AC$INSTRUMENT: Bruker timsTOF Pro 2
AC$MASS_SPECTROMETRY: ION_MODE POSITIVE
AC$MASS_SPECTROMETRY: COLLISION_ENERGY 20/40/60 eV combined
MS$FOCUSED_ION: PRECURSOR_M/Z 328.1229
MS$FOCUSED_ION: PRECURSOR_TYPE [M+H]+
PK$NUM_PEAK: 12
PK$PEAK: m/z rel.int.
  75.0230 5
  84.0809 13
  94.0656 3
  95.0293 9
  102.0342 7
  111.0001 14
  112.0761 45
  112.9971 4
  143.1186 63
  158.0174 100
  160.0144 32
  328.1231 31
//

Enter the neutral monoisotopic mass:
327.1150
m/z 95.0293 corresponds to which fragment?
C6H4F+
Which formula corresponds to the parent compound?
C15H19ClFN3O2
Which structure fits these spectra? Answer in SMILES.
CNC(=O)C1CCN(C(=O)CNc2c(F)cccc2Cl)CC1
